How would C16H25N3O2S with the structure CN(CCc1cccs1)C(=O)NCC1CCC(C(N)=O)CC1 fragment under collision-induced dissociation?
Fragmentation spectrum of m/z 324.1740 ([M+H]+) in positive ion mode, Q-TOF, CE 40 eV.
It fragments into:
77.039, 49 / 95.087, 56 / 99.027, 27 / 111.027, 999 / 113.024, 66 / 142.069, 98 / 168.048, 102
